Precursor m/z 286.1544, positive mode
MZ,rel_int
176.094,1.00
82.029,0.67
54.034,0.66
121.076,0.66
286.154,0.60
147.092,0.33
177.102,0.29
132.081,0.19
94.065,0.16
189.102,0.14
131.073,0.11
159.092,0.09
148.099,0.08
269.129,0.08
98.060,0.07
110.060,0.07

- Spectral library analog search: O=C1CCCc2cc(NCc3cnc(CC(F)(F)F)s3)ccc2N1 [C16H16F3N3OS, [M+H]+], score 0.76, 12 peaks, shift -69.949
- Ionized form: [M+H]+
- Formula: C16H19N3O2
- Give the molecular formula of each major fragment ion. 176.094 C10H12N2O+; 82.029 C4H4NO+; 54.034 C3H4N+
- What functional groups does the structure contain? lactam; aniline nitrogen; benzene ring
- Tentative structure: CCc1nocc1CNc1ccc2c(c1)CCCC(=O)N2
- Name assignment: 7-{[(3-ethyl-1,2-oxazol-4-yl)methyl]amino}-2,3,4,5-tetrahydro-1H-1-benzazepin-2-one
- Instrument: Orbitrap ID-X, MSn scans merged into one pseudo-MS2
- Collision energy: stepped or merged NCE 20/30/40/60
